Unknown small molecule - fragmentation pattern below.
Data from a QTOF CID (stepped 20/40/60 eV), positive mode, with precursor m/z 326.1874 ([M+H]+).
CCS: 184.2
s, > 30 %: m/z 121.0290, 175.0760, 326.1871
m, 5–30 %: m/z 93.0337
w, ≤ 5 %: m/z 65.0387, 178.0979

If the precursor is [M+H]+, then M = 326.1874 - 1.0073 = 325.1801 Da.
For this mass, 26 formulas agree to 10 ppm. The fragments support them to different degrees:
C12H23N9S +1.3 ppm, 100%
C19H23N3O2 +3.4 ppm, 100%
C14H24ClN7 +6.0 ppm, 100%
Equally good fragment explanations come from C19H23N3O2 and C12H23N9S. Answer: C19H23N3O2, with +3.4 ppm error and RDBE 10.
Interpreting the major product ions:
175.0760 C11H11O2+, loss of C8H13N3
121.0290 C7H5O2+, loss of C12H19N3
93.0337 C6H5O+, loss of C13H19N3O
Rough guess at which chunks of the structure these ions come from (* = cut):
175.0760 *C(=O)c1ccc(OCC2CC2)cc1
121.0290 *Oc1ccc(C(*)=O)cc1
93.0337 *Oc1ccc(*)cc1
Annotation: O=C(c1ccc(OCC2CC2)cc1)N1CCCC(c2ccn[nH]2)C1, C19H23N3O2
